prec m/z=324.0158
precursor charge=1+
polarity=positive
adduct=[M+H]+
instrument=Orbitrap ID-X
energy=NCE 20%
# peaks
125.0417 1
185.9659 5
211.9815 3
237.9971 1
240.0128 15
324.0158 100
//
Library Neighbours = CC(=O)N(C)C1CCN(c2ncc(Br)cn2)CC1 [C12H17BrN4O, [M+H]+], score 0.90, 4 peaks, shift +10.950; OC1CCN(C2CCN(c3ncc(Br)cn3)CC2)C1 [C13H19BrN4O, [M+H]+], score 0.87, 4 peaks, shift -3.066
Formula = C13H14BrN3S
Smiles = Brc1cnc(N2CCC(c3ccsc3)CC2)nc1
